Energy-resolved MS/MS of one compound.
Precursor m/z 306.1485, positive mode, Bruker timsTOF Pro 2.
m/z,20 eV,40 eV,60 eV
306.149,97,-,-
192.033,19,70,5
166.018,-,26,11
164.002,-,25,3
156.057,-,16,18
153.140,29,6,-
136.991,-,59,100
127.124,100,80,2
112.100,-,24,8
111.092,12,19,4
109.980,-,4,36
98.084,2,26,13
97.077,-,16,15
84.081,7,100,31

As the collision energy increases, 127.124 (C7H15N2+) gives way to 136.991 (C6H2ClN2+) as the dominant ion.
- Name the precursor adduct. [M+H]+
- Identify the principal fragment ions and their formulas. 192.033 C9H7ClN3+; 166.018 C7H5ClN3+; 164.002 C7H3ClN3+; 153.140 C9H17N2+; 136.991 C6H2ClN2+; 127.124 C7H15N2+; 112.100 C6H12N2+; 111.092 C6H11N2+
- Chemical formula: C15H20ClN5
- Annotated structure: CCN1CCN(C2CN(c3ncc(C#N)cc3Cl)C2)CC1
- Name: 5-chloro-6-[3-(4-ethylpiperazin-1-yl)azetidin-1-yl]pyridine-3-carbonitrile
